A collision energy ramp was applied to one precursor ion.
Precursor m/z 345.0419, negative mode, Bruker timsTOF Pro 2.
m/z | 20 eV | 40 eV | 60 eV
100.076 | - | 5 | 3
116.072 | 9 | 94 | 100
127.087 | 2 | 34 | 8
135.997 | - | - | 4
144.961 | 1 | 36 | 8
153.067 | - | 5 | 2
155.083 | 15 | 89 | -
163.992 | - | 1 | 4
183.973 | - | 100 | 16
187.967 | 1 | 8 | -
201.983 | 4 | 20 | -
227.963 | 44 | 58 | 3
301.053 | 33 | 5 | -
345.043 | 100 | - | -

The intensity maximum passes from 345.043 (C14H15Cl2N2O4-) at low energy to 116.072 (C5H10NO2-) at high energy.
- Identify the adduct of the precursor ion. [M-H]-
- What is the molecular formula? C14H16Cl2N2O4
- 2D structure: c1(C(=O)NCC(=O)NC(C(=O)O)C(C)C)ccc(Cl)c(Cl)c1
